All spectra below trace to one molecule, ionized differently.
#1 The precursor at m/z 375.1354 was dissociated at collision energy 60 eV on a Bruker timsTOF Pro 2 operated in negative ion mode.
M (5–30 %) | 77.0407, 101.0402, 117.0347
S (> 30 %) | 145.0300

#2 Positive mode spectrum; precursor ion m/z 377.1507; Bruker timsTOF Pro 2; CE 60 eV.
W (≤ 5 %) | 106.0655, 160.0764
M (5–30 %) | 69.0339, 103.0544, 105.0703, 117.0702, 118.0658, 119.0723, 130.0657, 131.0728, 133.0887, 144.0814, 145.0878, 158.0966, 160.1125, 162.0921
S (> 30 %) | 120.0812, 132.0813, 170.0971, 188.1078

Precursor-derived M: 376.1427 from 375.1354 as [M-H]-, 376.1434 from 377.1507 as [M+H]+.
Question: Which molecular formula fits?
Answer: C22H20N2O4
Question: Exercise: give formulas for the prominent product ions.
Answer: from the [M+H]+ precursor, 188.1078 C12H14NO+, 170.0971 C12H12N+, 133.0887 C9H11N+, 132.0813 C9H10N+, 120.0812 C8H10N+
Question: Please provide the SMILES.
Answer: CC(NC(=O)c1cc(=O)c2ccccc2o1)c1ccc(N2CCCC2=O)cc1
